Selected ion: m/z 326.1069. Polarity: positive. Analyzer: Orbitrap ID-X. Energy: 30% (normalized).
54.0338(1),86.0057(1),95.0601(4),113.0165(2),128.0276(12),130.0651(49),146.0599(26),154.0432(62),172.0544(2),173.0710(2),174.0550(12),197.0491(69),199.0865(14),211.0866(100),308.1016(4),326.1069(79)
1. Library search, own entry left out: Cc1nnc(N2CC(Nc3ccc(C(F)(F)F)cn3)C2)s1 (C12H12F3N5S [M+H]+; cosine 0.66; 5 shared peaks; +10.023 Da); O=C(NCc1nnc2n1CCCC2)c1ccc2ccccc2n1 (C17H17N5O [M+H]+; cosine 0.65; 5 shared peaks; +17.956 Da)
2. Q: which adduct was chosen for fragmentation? [M+H]+
3. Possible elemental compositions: C16H15N5OS (-0.3 ppm), C12H21Cl2F4N (+2.8 ppm), C13H13F2N5O3 (+3.0 ppm); 29 CHNOPSFCl formulas within 5 ppm
4. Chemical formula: C16H15N5OS
5. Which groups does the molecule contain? amide, benzene ring, pyridine
6. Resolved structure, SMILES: Cc1nnc(N2CC(NC(=O)c3ccc4ccccc4n3)C2)s1
7. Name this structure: N-[1-(5-Methyl-1,3,4-thiadiazol-2-yl)azetidin-3-yl]quinoline-2-carboxamide
